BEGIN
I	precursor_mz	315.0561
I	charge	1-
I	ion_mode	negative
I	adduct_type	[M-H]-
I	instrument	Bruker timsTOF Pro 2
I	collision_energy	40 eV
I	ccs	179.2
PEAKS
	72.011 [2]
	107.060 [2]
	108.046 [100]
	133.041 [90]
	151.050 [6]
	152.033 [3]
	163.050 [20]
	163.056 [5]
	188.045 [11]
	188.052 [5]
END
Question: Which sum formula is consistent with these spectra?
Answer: C14H12N4O3S
Question: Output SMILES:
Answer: Cc1ccc(C(=O)NCc2nc(-c3ccsc3)no2)c(=O)[nH]1
Question: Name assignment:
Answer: 6-methyl-2-oxo-N-{[3-(thiophen-3-yl)-1,2,4-oxadiazol-5-yl]methyl}-1,2-dihydropyridine-3-carboxamide
